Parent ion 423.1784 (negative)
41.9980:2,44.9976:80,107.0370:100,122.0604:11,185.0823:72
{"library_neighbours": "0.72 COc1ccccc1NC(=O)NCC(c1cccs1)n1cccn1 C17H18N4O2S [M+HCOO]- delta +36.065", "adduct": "[M+HCOO]-", "formula": "C20H22N6O2", "smiles": "COc1ccccc1NC(=O)NCCn1nc(-c2cnccn2)cc1C1CC1", "instrument": "Orbitrap ID-X", "collision_energy": "60% (normalized)"}
